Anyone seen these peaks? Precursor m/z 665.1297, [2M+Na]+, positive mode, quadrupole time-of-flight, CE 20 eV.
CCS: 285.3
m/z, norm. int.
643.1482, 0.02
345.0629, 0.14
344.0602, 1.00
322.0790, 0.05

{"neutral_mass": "321.0696", "formula": "C13H12FN5O2S"}
